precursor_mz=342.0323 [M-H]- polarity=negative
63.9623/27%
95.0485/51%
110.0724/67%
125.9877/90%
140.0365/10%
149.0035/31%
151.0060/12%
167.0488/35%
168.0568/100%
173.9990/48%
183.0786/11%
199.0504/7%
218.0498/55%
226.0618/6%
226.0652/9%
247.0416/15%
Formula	C13H14ClN3O4S
Fragments	110.0724 C5H8N3-, 63.9623 O2S-
Smiles	COC(=O)c1ccc(S(=O)(=O)Nc2cc(C)nn2C)c(Cl)c1
Instrument	Bruker timsTOF Pro 2
Collision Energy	60 eV
Ccs	176.6
